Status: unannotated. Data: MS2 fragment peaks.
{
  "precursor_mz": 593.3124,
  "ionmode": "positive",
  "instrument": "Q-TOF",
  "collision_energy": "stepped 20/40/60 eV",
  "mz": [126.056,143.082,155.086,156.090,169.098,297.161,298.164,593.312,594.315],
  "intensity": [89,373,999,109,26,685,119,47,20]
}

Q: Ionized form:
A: [2M+H]+
Q: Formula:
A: C18H20N2O2
Q: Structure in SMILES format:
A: CC(NC(=O)C1CCNC(=O)C1)c1cccc2ccccc12
Q: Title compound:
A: N-[1-(naphthalen-1-yl)ethyl]-2-oxopiperidine-4-carboxamide
